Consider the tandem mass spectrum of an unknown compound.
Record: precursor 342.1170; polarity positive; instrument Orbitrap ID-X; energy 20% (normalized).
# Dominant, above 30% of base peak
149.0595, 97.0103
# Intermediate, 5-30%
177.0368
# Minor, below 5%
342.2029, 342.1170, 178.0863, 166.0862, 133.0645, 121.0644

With [M+H]+ as the ion type, we get M = 342.1170 - 1.0073 = 341.1097.
Against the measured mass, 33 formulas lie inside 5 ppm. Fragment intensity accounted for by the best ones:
C16H20FNO4S 0.0 ppm, 100%
C10H21FN5O3PS +3.1 ppm, 92%
C19H19NO3S +3.4 ppm, 100%
C9H17F2N7O3S +4.6 ppm, 100%
Result: C19H19NO3S (+3.4 ppm, RDBE 11). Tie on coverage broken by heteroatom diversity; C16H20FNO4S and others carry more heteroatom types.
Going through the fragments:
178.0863 C10H12NO2+, loss of C9H8OS
177.0368 C10H9OS+, loss of C9H11NO2
166.0862 C9H12NO2+, loss of C10H8OS
149.0595 C9H9O2+, loss of C10H11NOS
133.0645 C9H9O+, loss of C10H11NO2S
121.0644 C8H9O+, loss of C11H11NO2S
97.0103 C5H5S+, loss of C14H15NO3
Substructures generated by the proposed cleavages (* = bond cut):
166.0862 *N(*)C(=O)c1ccccc1OCC
149.0595 *C(=O)c1ccccc1OCC
121.0644 *c1ccccc1OCC
97.0103 *Cc1cccs1
Confirmed: CCOc1ccccc1C(=O)N(Cc1ccoc1)Cc1cccs1 (C19H19NO3S).
